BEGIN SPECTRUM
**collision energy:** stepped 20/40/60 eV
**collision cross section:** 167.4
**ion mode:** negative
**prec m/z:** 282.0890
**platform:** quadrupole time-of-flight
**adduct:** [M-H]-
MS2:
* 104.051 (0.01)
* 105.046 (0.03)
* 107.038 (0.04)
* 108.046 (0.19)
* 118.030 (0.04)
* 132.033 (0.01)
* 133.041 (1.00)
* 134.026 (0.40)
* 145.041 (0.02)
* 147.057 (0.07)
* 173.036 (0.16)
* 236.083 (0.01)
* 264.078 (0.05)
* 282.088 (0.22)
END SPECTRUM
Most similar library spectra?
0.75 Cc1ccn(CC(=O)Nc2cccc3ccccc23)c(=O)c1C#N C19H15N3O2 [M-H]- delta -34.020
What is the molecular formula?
C15H13N3O3
Fragment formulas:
173.036 C9H5N2O2-, 147.057 C8H7N2O-, 134.026 C7H4NO2-, 133.041 C7H5N2O-, 108.046 C6H6NO-
Q: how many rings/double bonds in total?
11
Propose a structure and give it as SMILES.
Cc1ccn(CC(=O)Nc2ccccc2O)c(=O)c1C#N
Name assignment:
2-(3-cyano-4-methyl-2-oxo-1,2-dihydropyridin-1-yl)-N-(2-hydroxyphenyl)acetamide
